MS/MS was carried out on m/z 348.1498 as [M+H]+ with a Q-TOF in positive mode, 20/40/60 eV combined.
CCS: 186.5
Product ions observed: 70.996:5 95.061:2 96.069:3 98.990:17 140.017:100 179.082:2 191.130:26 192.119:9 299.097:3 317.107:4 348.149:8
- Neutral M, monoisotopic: 347.1416
- Which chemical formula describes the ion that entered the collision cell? C16H22N5O2S+
- What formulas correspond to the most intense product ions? 317.107 C15H17N4O2S+, 191.130 C10H15N4+, 140.017 C6H6NOS+
- Which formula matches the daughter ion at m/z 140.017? C6H6NOS+
- What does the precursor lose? CH5N (methylamine) to 317.107
- Molecular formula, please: C16H21N5O2S
- Calc. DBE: 9
- Predicted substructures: amide; lactam; pyrazole
- What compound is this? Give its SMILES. Cc1nsc(C)c1C(=O)NC1CCC(=O)N(C)C1c1ccnn1C
